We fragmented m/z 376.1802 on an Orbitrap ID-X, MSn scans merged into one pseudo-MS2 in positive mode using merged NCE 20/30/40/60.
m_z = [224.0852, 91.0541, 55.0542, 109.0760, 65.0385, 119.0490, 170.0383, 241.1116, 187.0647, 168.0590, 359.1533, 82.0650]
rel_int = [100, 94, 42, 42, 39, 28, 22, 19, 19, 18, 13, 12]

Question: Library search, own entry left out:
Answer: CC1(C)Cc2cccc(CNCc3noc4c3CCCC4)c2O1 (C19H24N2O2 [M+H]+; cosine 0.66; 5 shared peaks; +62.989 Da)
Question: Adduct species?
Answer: [M+H]+
Question: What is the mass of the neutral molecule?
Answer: 375.1729
Question: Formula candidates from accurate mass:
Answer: C18H25N5O2S (+0.1 ppm), C13H28F2N3O5P (-1.4 ppm), C26H21N3 (-1.7 ppm); 35 CHNOPSFCl formulas within 5 ppm
Question: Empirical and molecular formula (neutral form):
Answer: C18H25N5O2S
Question: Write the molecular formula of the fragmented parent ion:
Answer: C18H26N5O2S+
Question: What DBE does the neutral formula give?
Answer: 9
Question: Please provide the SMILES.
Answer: C(N)(=O)CSc1nnc(C(NC(=O)c2cccc(C)c2)C(C)C)n1CC
